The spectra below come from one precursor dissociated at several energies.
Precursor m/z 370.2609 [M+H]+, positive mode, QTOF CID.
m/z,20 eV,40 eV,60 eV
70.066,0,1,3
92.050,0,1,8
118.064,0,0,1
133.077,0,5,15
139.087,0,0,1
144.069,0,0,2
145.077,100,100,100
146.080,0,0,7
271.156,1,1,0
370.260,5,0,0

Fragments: 145.077 C9H9N2+; 133.077 C8H9N2+
Formula: C21H31N5O
Smiles: Cc1ccn2c(CN3CCC(NC(=O)NC4CCCCC4)CC3)cnc2c1
